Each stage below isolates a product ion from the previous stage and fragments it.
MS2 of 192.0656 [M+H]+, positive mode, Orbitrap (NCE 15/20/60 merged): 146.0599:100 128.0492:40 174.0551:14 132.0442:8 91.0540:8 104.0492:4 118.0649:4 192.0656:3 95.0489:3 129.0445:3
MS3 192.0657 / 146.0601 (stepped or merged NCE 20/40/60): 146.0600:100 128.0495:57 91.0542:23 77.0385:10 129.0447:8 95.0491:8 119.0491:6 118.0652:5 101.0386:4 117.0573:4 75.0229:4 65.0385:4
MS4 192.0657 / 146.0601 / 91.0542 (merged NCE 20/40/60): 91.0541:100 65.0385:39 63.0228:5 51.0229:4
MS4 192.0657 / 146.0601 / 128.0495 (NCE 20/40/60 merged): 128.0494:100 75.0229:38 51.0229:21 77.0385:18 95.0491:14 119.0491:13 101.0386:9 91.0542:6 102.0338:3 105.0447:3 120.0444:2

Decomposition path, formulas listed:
C10H10NO3+, minus CH2O2 gives C9H8NO+, minus C2HNO gives C7H7+
C10H10NO3+, minus CH2O2 gives C9H8NO+, minus H2O gives C9H6N+
Formula	C10H9NO3
Class	Organoheterocyclic compounds > Indoles and derivatives
Name	Oxindole-3-acetic acid
Smiles	O=C(O)CC1C(=O)Nc2ccccc21
